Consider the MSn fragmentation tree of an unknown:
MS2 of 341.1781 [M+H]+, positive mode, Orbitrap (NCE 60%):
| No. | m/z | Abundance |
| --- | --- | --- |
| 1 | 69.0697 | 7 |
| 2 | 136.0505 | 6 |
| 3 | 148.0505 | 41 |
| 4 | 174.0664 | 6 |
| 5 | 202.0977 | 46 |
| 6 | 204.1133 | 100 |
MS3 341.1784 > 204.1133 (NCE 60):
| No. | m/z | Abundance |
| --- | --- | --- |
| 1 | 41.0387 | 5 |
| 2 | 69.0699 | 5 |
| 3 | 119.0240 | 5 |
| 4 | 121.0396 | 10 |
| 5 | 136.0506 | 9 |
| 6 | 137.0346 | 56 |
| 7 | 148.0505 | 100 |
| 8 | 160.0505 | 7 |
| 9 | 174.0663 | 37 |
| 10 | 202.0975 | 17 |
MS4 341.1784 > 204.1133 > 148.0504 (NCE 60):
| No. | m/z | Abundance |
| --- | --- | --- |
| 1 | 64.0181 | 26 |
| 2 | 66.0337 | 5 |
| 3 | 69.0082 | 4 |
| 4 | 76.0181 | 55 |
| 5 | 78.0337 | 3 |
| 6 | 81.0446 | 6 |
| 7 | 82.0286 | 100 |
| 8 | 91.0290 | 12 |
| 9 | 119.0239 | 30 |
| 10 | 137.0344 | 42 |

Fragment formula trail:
C16H23F2N4O2+ -(C5H9F2NO)-> C11H14N3O+ -(C4H8)-> C7H6N3O+
Q: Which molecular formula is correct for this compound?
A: C16H22F2N4O2
Q: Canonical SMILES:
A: FC1(F)COCCN(C(=O)Nc2ccc(N3CCCCC3)nc2)C1
